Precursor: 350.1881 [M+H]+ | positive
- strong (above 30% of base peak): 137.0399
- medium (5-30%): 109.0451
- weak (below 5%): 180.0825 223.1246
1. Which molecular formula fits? C18H24FN3O3
2. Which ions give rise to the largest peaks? 223.1246 C12H16FN2O+; 137.0399 C8H6FO+; 109.0451 C7H6F+
3. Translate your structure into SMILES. Cc1ccc(C(=O)N2CCN(C(=O)NCC3CCCO3)CC2)cc1F
4. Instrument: Bruker timsTOF Pro 2
5. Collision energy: 40 eV
6. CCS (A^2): 183.7
